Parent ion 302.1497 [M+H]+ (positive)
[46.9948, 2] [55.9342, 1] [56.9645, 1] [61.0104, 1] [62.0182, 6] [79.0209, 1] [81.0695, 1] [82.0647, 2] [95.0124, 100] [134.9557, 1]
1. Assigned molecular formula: C16H19N3O3
2. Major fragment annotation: 95.0124 C5H3O2+
3. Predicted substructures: amide; piperidine; furan
4. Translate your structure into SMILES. o1nc(C2CC2)nc1CC1CCN(C(=O)c2ccco2)CC1
5. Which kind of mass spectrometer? Orbitrap ID-X
6. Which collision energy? NCE 60%
